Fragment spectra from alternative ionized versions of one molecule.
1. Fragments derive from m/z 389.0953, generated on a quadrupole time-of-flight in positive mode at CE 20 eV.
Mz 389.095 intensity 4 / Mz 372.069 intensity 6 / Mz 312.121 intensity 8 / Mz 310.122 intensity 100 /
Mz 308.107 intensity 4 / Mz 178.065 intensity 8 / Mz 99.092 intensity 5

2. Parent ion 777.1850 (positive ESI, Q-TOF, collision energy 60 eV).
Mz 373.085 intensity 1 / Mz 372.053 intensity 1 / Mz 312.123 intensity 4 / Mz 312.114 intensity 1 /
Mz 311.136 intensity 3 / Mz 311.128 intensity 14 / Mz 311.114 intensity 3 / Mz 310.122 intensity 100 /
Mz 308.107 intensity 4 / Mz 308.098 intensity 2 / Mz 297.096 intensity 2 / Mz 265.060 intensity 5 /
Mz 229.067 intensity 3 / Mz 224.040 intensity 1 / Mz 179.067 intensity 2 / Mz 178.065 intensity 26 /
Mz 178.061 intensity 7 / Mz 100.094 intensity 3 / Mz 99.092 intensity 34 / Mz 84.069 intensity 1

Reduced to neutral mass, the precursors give 388.0880 from 389.0953 as [M+H]+; 388.0889 from 777.1850 as [2M+H]+.
Question: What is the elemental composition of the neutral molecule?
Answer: C14H20N4O5S2
Question: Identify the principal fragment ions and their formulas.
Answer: from the [M+H]+ precursor, 372.069 C14H18N3O5S2+, 310.122 C14H20N3O3S+, 308.107 C14H18N3O3S+, 99.092 C5H11N2+
Question: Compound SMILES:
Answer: CCS(=O)(=O)c1ccc2oc(CN3CCN(S(N)(=O)=O)CC3)nc2c1
